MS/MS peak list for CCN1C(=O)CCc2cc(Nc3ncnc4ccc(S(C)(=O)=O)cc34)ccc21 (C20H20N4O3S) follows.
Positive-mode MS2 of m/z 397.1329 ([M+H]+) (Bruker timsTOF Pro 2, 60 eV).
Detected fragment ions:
dominant (over 30%):
261.114 [C16H13N4+]	289.118	235.112	317.141 [C19H17N4O+]
intermediate (5 to 30%):
275.130 [C17H15N4+]	234.103 [C15H12N3+]	248.117 [C16H14N3+]
minor (up to 5%):
260.107
CCS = 205.9
